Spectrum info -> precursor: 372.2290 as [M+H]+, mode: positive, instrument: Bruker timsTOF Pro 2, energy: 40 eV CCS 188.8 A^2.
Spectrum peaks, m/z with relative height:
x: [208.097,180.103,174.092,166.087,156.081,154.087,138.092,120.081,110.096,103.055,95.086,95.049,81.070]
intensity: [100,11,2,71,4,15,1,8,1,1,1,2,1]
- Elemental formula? C21H29N3O3
- Putative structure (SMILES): CN(C)C(CNC(=O)CCN1C(=O)C2CCCCC2C1=O)c1ccccc1
